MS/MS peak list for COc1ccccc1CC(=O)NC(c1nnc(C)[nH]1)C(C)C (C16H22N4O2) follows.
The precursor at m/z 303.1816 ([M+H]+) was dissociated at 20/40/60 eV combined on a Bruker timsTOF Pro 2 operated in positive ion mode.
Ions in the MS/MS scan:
**strong (30-100%)** 138.1031 [C7H12N3+] / 155.1297 [C7H15N4+]
**medium (5-30%)** 91.0548 [C7H7+] / 96.0563 [C4H6N3+] / 110.0718 / 121.0654 [C8H9O+] / 303.1827 [C16H23N4O2+]
**weak (0-5%)** 84.0561 [C3H6N3+] / 93.0703 [C7H9+] / 97.0637 [C6H9O+] / 123.0795 [C8H11O+]
Ion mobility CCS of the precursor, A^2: 171.9
